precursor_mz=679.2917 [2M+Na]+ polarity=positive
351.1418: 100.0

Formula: C15H19F3N4O
Instrument: Bruker timsTOF Pro 2
Collision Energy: 60 eV
Ccs: 270.0
